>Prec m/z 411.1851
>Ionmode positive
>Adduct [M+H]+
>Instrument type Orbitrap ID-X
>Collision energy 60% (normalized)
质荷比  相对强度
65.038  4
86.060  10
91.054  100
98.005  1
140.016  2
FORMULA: C22H26N4O2S
SMILES: Cc1nn(Cc2ccccc2)c(C)c1C1COCCN1C(=O)CCc1cncs1
